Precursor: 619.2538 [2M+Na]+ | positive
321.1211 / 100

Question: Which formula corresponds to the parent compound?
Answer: C17H18N2O3
Question: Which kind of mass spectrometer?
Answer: Bruker timsTOF Pro 2
Question: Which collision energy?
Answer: 20 eV
Question: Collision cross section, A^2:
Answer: 239.7
